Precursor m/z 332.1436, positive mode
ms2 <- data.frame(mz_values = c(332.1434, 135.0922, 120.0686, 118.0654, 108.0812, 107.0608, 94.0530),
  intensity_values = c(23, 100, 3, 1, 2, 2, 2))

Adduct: [M+H]+
Formula: C17H21N3O2S
Smiles: O=S(=O)(NCc1cn2c(n1)CCCC2)c1ccc2c(c1)CCC2
Instrument: Bruker timsTOF Pro 2
Collision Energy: stepped 20/40/60 eV
Ccs: 184.9
